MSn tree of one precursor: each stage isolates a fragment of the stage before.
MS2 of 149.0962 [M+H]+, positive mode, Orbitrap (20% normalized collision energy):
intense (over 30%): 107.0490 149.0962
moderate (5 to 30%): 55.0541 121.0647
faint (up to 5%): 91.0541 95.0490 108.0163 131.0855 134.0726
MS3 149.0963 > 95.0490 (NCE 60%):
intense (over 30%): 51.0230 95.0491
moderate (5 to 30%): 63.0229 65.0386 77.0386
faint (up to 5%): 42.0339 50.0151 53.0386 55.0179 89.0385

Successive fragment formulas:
C10H13O+ -(C4H6)-> C6H7O+
Formula	C10H12O
Name	Nezukone
Smiles	c1(=O)cccc(C(C)C)cc1
